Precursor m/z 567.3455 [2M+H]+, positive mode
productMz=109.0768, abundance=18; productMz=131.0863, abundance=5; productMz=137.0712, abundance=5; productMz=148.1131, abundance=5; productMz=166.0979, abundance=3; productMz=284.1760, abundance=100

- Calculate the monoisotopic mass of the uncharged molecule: 283.1685
- Molecular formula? C17H21N3O
- Rings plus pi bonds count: 9
- Structural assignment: C1(Cc2ccccc2)CCN1C(=O)Cc1c(C)n[nH]c1C
- Instrument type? Bruker timsTOF Pro 2
- Which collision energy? stepped 20/40/60 eV
- Collision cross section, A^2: 243.8
